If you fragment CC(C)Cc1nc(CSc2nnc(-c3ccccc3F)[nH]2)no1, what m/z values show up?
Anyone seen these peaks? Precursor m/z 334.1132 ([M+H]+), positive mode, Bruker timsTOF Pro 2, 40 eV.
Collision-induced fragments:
data = [(84.0810, 10), (122.0404, 23), (138.0591, 10), (149.0514, 6), (164.0619, 11, "C8H7FN3+"), (179.0077, 5, "C8H4FN2S+"), (195.0265, 16), (196.0345, 100, "C8H7FN3S+"), (198.0311, 6), (208.0344, 8, "C9H7FN3S+"), (250.0560, 13, "C10H9FN5S+")]
Collision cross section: 176.7
